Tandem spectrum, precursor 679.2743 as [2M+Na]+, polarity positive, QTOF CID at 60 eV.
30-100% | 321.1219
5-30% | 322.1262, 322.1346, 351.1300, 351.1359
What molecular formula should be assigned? C15H21FN2O5
Product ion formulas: 321.1219 C14H19FN2NaO4+
Structure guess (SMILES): COCCC(CO)NC(=O)NCc1cc(F)cc2c1OCOC2
